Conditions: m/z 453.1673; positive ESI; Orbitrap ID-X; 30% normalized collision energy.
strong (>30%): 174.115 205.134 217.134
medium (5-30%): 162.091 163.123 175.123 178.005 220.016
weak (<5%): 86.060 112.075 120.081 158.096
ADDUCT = [M+H]+
FORMULA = C24H25ClN4O3
PRECURSOR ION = C24H26ClN4O3+
SMILES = CC(=O)N1CCN(c2ccccc2CNC(=O)c2c(-c3ccccc3Cl)noc2C)CC1
